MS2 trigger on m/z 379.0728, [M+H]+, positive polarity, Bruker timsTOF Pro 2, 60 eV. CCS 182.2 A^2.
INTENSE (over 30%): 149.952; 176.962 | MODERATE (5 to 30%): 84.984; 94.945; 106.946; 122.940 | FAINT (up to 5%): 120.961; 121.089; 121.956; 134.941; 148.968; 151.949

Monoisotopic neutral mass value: 378.0650. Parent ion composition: C17H17Cl2N4O2+. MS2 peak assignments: 176.962 C5H3Cl2N2O+. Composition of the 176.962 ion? C5H3Cl2N2O+. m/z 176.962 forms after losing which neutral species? C12H14N2O. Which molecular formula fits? C17H16Cl2N4O2. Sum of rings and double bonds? 11. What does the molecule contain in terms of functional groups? amide, nitrile, benzene ring, aryl chloride. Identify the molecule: N-(2-cyanoethyl)-2-(4,5-dichloro-6-oxo-1,6-dihydropyridazin-1-yl)-N-(3,5-dimethylphenyl)acetamide. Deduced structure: Cc1cc(C)cc(N(CCC#N)C(=O)Cn2ncc(Cl)c(Cl)c2=O)c1.
